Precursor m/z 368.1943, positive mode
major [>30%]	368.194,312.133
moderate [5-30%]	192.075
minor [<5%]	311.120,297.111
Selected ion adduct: [M+Na]+. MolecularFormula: C19H27N3O3. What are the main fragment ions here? 312.133 C15H19N3NaO3+, 192.075 C7H11N3NaO2+. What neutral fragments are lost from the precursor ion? C4H8 (butene) to 312.133. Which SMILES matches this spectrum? Cc1ccc(CNC(=O)c2c(C)nn(C)c2OC)c(OC(C)(C)C)c1. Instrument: Bruker timsTOF Pro 2. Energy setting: 20 eV. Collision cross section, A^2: 194.8.
